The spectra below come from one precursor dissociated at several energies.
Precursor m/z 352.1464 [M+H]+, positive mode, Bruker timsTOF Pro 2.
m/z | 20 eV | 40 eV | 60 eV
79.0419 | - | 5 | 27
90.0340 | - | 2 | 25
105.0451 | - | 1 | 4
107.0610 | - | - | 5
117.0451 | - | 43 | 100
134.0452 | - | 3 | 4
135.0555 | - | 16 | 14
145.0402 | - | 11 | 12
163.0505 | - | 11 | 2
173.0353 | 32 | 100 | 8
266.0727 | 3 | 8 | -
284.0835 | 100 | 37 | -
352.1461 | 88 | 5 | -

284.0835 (C15H11FN3O2+) dominates at low energy and 117.0451 (C7H5N2+) at high energy.
Question: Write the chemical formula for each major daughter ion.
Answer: 284.0835 C15H11FN3O2+, 173.0353 C9H5N2O2+, 145.0402 C8H5N2O+, 117.0451 C7H5N2+, 90.0340 C6H4N+, 79.0419 C5H5N+
Question: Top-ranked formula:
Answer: C20H18FN3O2
Question: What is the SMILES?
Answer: O=C(c1coc(-c2cccnc2)n1)N(c1ccc(F)cc1)C1CCCC1
